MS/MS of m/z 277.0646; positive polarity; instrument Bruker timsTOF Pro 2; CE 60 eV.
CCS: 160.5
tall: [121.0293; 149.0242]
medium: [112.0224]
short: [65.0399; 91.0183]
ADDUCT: [M+H]+
FORMULA: C13H12N2O3S
SMILES: c12ccc(C(=O)NC(C)c3nccs3)cc1OCO2
NAME: N-[1-(1,3-thiazol-2-yl)ethyl]-1,3-dioxaindane-5-carboxamide
